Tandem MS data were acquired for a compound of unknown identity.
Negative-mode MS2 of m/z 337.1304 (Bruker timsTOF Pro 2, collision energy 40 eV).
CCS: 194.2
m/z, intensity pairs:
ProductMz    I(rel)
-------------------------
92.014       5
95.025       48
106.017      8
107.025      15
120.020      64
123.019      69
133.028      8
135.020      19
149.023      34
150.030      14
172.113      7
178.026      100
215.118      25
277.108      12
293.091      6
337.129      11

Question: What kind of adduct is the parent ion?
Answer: [M-H]-
Question: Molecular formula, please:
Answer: C18H18N4O3
Question: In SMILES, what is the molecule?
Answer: CC(C)(C)c1ccc(-c2cc(NC(=O)c3ccc(=O)[nH]n3)on2)cc1
